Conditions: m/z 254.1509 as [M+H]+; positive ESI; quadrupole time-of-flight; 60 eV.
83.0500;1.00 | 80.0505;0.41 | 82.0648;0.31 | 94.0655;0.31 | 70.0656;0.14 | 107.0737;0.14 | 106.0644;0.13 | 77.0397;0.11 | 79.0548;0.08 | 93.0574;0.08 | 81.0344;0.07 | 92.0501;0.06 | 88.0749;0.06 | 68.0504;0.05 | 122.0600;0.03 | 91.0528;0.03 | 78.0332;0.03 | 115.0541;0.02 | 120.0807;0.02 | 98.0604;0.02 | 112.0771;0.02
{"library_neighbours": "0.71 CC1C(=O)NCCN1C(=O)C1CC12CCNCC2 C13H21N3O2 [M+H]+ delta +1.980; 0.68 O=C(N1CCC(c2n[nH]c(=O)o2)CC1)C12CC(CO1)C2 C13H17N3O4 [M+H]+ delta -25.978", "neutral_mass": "253.1426", "formula": "C12H19N3O3", "fragments": "107.0737 C7H9N+; 106.0644 C7H8N+; 94.0655 C6H8N+; 83.0500 C5H7O+; 82.0648 C5H8N+; 80.0505 C5H6N+; 77.0397 C6H5+; 70.0656 C4H8N+", "groups": "nitrile, urea, morpholine", "smiles": "CC1CN(C(=O)NCCC#N)CC2(CCOC2)O1", "name": "N-(2-cyanoethyl)-7-methyl-2,6-dioxa-9-azaspiro[4.5]decane-9-carboxamide"}
